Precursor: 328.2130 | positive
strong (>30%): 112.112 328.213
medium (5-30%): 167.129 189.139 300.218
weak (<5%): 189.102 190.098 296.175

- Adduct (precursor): [M+H]+
- Possible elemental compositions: C14H30FNO6 (0.0 ppm), C18H25N5O (-0.6 ppm), C18H33NS2 (+0.9 ppm), C15H26FN5O2 (-4.1 ppm), C15H31F2NO2S (+4.2 ppm); 9 CHNOPSFCl formulas within 5 ppm
- State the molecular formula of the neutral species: C18H25N5O
- Write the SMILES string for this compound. CCN1CCCC(NC(=O)c2cn(CCc3ccccc3)nn2)C1
- Instrument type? Orbitrap ID-X
- Which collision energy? NCE 20
